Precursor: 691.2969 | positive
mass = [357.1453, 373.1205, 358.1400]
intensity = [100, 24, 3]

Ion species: [2M+Na]+. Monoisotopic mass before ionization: 334.1542. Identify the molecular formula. C18H18N6O. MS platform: Bruker timsTOF Pro 2. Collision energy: 20 eV. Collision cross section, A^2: 251.9.
